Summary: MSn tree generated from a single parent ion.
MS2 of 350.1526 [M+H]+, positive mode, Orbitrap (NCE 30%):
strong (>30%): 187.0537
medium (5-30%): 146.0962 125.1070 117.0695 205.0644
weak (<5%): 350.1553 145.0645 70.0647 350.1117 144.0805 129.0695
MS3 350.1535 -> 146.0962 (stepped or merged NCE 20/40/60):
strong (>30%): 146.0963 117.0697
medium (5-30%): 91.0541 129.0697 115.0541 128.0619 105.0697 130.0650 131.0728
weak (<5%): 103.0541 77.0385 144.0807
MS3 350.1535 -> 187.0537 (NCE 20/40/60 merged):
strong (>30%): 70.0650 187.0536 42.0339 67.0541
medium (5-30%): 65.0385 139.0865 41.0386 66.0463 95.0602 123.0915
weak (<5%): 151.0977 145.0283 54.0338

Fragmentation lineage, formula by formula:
C17H24N3O3S+ -(C7H12N2O3S)-> C10H12N+
C17H24N3O3S+ -(C10H13NO)-> C7H11N2O2S+
Q: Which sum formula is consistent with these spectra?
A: C17H23N3O3S
Q: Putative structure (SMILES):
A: CCn1nc(C)c(S(=O)(=O)NCC2Cc3ccccc3CO2)c1C
